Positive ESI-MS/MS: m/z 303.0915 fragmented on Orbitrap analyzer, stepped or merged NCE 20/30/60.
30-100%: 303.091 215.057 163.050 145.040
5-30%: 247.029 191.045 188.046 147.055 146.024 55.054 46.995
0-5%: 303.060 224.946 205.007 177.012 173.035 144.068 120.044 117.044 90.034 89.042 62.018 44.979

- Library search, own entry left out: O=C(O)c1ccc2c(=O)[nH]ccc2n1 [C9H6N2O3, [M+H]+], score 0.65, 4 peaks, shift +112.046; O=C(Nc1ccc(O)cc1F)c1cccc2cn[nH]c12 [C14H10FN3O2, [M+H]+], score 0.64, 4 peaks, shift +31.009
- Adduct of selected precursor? [M+H]+
- Theoretical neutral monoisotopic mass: 302.0837
- Predicted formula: C14H14N4O2S
- Structure, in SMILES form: CCCCSc1nc(=O)c2nc3ccccc3c(=O)n2[nH]1
